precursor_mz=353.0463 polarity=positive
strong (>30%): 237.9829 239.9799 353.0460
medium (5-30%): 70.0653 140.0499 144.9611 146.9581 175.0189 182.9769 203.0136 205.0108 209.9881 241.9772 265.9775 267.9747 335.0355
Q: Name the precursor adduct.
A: [M+H]+
Q: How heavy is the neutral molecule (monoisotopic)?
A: 352.0381
Q: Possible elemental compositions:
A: C16H14Cl2N2O3 (+2.5 ppm), C9H16ClF2N2O6P (-3.5 ppm), C11H8N6O8 (-3.8 ppm), C16H14Cl2F4 (-5.2 ppm); 153 CHNOPSFCl formulas within 10 ppm
Q: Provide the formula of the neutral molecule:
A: C16H14Cl2N2O3
Q: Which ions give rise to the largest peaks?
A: 335.0355 C16H13Cl2N2O2+; 265.9775 C12H6Cl2NO2+; 237.9829 C11H6Cl2NO+; 144.9611 C6H3Cl2+; 70.0653 C4H8N+
Q: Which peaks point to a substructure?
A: 70.0653 = pyrrolinium (proline/pyrrolidine immonium)
Q: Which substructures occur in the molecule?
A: amide; alcohol; benzene ring; pyridine; pyrrolidine; aryl chloride
Q: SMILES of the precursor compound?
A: O=C(c1cccc(Oc2ccc(Cl)c(Cl)c2)n1)N1CCC(O)C1
Q: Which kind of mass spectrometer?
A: Bruker timsTOF Pro 2
Q: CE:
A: 20/40/60 eV combined
Q: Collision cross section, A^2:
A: 181.5
